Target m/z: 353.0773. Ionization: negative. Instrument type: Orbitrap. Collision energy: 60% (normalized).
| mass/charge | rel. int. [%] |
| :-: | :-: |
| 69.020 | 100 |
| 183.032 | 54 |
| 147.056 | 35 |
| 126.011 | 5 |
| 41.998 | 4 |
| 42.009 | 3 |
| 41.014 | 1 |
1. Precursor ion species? [M+HCOO]-
2. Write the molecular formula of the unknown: C12H13ClN6O2
3. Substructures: amide, benzene ring, aryl chloride
4. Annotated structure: CNC(=O)c1cc(NC(=O)CCn2cnnn2)ccc1Cl
